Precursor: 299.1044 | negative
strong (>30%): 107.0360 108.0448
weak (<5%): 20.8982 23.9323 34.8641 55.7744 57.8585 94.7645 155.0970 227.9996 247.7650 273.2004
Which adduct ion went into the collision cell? [M-H]-. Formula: C16H16N2O4. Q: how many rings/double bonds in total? 10. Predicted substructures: carboxylic acid; amide; benzene ring; pyridine. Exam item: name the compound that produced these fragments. 3-[(1-methyl-6-oxo-1,6-dihydropyridin-3-yl)formamido]-2-phenylpropanoic acid. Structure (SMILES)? C(=O)(NCC(C(=O)O)c1ccccc1)c1ccc(=O)n(C)c1. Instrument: Bruker timsTOF Pro 2. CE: 60 eV. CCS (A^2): 271.9.
